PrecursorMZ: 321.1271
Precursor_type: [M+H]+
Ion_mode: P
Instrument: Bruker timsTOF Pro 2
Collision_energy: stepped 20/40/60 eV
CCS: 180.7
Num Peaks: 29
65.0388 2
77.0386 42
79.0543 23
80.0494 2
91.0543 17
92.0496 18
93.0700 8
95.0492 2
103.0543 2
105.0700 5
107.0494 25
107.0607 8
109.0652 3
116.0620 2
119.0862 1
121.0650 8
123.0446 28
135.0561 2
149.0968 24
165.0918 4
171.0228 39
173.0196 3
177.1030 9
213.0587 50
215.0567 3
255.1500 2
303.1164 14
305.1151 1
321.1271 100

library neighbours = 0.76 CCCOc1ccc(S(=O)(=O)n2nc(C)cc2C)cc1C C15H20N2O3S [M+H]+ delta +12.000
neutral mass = 320.1195
formula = C16H20N2O3S
precursor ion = C16H21N2O3S+
smiles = CCCOc1ccc(S(=O)(=O)NCc2ccccn2)cc1C
name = 3-methyl-4-propoxy-N-[(pyridin-2-yl)methyl]benzene-1-sulfonamide
